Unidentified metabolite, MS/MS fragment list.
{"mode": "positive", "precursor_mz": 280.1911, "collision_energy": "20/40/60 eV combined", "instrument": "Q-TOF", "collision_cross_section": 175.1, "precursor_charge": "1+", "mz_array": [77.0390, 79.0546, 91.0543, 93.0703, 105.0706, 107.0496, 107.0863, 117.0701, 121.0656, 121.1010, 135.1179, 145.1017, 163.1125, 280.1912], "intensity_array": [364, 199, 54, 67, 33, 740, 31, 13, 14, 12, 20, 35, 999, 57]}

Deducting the [M+H]+ adduct from the precursor gives 280.1911 - 1.0073 = 279.1838 Da.
Mass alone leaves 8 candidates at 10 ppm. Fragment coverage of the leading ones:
C16H25NO3 +1.4 ppm, 100%
C9H22FN7O2 +6.9 ppm, 41%
C14H22FN5 -7.5 ppm, 71%
Alternative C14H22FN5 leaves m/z 121.0656 unexplained; C16H25NO3 annotates it as C8H9O+.
Going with C16H25NO3 here - most fragments fit it, +1.4 ppm off, RDBE 5.
Reading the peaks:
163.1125 C11H15O+, loss of C5H11NO2
107.0496 C7H7O+, loss of C9H19NO2
93.0703 C7H9+, loss of C9H17NO3
79.0546 C6H7+, loss of C10H19NO3
77.0390 C6H5+, loss of C10H21NO3; phenyl
Portions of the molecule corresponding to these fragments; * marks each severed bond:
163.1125 *Cc1cccc(OCC(C)C)c1
93.0703 *Cc1cccc(*)c1
79.0546 *c1cccc(*)c1
77.0390 *c1cccc(*)c1
Answer: C16H25NO3, O(CC(C)C)c1cccc(CNC(C(=O)O)C(C)C)c1
